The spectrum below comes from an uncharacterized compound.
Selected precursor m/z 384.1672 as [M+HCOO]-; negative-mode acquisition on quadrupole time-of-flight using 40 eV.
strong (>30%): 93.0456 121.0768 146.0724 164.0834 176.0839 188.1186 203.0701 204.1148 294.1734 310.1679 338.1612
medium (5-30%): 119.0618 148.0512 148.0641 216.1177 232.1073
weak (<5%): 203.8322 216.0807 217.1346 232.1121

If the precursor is [M+HCOO]-, then M = 384.1672 - 44.9982 = 339.1690 Da.
Only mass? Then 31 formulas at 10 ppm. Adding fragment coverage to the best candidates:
C18H21N5O2 -1.6 ppm, 100%
C15H22FN5O3 -4.9 ppm, 99%
C16H26N3O3P -6.4 ppm, 98%
C17H26ClN3O2 -7.0 ppm, 100%
Rather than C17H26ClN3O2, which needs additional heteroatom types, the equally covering C18H21N5O2 is selected (-1.6 ppm, RDBE 11).
Fragment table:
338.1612 C18H20N5O2-, loss of formic acid from the adduct (CH2O2)
310.1679 C17H20N5O-, loss of C2H2O3
294.1734 C17H20N5-, loss of C2H2O4
164.0834 C8H10N3O-, loss of C11H12N2O3
146.0724 C8H8N3-, loss of C11H14N2O4
121.0768 C7H9N2-, loss of C12H13N3O4
93.0456 C5H5N2-, loss of C14H17N3O4
Fragment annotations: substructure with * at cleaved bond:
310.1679 *C(CCCN(*)c1cccnc1)NC(=O)c1[nH]nc2c1CCCC2
164.0834 *NC(=O)c1[nH]nc2c1CCCC2
121.0768 *c1[nH]nc2c1CCCC2
93.0456 *N(*)c1cccnc1
Formula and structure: C18H21N5O2; O=C(NC1CCCN(c2cccnc2)C1=O)c1[nH]nc2c1CCCC2
